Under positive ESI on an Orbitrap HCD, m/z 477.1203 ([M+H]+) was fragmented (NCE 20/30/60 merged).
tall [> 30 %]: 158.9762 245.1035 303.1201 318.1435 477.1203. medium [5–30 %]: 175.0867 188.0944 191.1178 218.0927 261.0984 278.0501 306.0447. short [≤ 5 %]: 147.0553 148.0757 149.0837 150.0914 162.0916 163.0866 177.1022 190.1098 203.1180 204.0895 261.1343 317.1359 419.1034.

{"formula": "C21H22Cl2N6O3", "smiles": "CCN(CC)c1ccc(C=NNC(=O)c2nonc2N)c(OCc2ccc(Cl)cc2Cl)c1"}
